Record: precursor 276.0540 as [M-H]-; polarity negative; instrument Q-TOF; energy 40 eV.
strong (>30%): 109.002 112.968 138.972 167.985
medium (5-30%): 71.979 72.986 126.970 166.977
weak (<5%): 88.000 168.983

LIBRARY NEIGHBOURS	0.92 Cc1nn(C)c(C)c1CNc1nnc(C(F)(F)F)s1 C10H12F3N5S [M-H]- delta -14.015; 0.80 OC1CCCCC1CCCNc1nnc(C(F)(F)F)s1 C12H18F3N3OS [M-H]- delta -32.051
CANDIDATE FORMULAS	C7H13F2NO8 (+1.3 ppm), C9H10F3N5S (+1.4 ppm), C13H12ClN3O2 (-1.9 ppm), C8H9F2N5O4 (-3.6 ppm), C8H15ClF3N3S (-5.2 ppm); 37 CHNOPSFCl formulas within 10 ppm
FORMULA	C9H10F3N5S
RDBE	6
SMILES	Cc1c(CNc2nnc(C(F)(F)F)s2)cnn1C
